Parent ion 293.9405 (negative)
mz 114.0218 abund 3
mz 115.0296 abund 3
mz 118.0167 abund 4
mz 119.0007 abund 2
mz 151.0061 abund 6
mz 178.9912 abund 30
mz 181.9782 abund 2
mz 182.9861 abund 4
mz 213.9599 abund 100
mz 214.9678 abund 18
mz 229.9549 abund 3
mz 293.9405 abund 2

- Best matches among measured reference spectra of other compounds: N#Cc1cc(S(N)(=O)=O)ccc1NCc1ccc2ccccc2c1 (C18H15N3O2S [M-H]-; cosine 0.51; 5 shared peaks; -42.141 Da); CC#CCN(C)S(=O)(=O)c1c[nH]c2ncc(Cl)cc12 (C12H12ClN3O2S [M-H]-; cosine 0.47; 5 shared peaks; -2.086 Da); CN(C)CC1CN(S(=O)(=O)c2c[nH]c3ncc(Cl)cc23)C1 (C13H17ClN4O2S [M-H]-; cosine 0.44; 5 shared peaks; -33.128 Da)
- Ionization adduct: [M-H]-
- Calculate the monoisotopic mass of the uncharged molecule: 294.9488
- Which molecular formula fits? C7H6ClN3O4S2
- Looking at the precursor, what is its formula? C7H5ClN3O4S2-
- SMILES: NS(=O)(=O)c1cc2c(cc1Cl)NC=NS2(=O)=O
- State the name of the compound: chlorothiazide
- MS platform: Orbitrap ID-X
- CE: 60% (normalized)
